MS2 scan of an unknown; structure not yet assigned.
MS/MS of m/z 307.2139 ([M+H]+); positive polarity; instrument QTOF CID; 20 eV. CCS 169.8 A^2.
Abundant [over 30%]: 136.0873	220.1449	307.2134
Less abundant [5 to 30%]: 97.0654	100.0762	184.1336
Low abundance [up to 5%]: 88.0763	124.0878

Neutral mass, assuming [M+H]+: 307.2139 - 1.0073 = 306.2066 Da.
Candidates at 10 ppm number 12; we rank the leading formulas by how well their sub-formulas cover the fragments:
C14H31N2O3P -2.0 ppm, 100%
C16H26N4O2 +3.4 ppm, 100%
C15H31ClN2O2 -2.6 ppm, 86%
Coverage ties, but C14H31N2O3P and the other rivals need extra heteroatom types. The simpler C16H26N4O2 is right (+3.4 ppm; RDBE 6).
The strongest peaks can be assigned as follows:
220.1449 C12H18N3O+, loss of morpholine (C4H9NO)
184.1336 C10H18NO2+, loss of C6H9N3
136.0873 C7H10N3+, loss of C9H17NO2
100.0762 C5H10NO+, loss of C11H17N3O; methylene-morpholinium
97.0654 C6H9O+, loss of C10H18N4O
88.0763 C4H10NO+, loss of C12H17N3O
Substructure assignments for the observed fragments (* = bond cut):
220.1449 *C1(CNc2nc(C)cnc2C)CCCOC1
184.1336 *CC1(N2CCOCC2)CCCOC1
136.0873 *CNc1nc(C)cnc1C
97.0654 *CC1(*)CCCOC1
Taken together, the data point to Cc1cnc(C)c(NCC2(N3CCOCC3)CCCOC2)n1 (C16H26N4O2).
